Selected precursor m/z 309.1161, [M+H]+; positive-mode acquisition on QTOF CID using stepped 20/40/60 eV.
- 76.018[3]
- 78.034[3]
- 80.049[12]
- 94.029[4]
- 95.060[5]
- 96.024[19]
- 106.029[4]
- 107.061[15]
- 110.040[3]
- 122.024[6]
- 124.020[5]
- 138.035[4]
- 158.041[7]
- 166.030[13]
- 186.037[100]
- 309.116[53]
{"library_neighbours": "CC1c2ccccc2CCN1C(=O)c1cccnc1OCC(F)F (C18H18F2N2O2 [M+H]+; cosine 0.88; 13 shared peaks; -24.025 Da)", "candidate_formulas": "C14H14F2N4O2 (+1.1 ppm), C10H19F3O7 (+1.7 ppm), C11H20F4O3S (+6.2 ppm); 48 CHNOPSFCl formulas within 10 ppm", "formula": "C14H14F2N4O2", "precursor_ion": "C14H15F2N4O2+", "rdbe": "9", "smiles": "O=C(c1cccnc1OCC(F)F)N1CCc2[nH]ncc2C1"}
